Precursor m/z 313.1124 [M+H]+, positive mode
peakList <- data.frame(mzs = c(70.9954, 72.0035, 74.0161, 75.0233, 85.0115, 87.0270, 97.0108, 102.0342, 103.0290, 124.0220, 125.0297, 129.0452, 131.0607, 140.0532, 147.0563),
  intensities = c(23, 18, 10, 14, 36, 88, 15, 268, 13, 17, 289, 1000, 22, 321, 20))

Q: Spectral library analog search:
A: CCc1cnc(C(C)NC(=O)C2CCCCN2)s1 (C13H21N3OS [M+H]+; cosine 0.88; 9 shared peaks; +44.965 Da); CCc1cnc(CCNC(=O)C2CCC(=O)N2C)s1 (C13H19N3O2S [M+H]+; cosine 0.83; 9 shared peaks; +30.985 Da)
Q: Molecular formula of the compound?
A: C16H16N4OS
Q: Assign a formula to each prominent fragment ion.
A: 140.0532 C7H10NS+; 129.0452 C8H5N2+; 125.0297 C6H7NS+
Q: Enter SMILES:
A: CCc1cnc(CCNC(=O)c2nccc3cccnc23)s1
Q: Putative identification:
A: N-[2-(5-ethyl-1,3-thiazol-2-yl)ethyl]-1,7-naphthyridine-8-carboxamide
Q: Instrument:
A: Bruker timsTOF Pro 2
Q: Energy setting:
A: 60 eV
Q: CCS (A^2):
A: 172.6
